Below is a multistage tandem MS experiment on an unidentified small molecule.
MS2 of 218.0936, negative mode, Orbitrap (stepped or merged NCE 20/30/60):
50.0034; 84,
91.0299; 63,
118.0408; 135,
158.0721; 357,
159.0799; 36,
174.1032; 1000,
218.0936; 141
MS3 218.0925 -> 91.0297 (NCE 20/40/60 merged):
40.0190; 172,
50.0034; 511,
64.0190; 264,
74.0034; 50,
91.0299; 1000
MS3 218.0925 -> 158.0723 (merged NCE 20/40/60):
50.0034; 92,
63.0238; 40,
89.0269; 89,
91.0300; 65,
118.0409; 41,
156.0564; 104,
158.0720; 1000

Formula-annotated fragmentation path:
C11H12N3O2- -(C2H4O2)-> C9H8N3-
1. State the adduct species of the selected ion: [M-H]-
2. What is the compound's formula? C11H13N3O2
3. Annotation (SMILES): CC(C)(C)c1nnc2ccc(C(=O)O)cn12
